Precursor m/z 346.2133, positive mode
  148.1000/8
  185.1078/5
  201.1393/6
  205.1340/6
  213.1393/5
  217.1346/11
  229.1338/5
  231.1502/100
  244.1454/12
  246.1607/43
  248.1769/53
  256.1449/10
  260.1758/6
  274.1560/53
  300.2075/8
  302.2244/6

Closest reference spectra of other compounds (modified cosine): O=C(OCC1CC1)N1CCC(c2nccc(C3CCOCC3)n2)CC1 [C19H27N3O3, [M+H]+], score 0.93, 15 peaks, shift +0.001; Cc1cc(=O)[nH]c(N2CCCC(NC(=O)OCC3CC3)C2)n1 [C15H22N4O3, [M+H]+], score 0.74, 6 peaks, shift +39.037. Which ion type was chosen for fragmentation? [M+H]+. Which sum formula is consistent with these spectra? C19H27N3O3. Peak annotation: 300.2075 C18H26N3O+, 274.1560 C15H20N3O2+, 256.1449 C15H18N3O+, 248.1769 C14H22N3O+, 246.1607 C14H20N3O+, 244.1454 C14H18N3O+, 231.1502 C14H19N2O+, 217.1346 C13H17N2O+. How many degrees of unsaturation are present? 8. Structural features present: carbamate; piperidine; pyrimidine. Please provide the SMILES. O=C(OC1CCC1)N1CCC(c2nccc(C3CCOCC3)n2)CC1. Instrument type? Bruker timsTOF Pro 2. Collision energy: 40 eV. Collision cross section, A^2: 181.7.
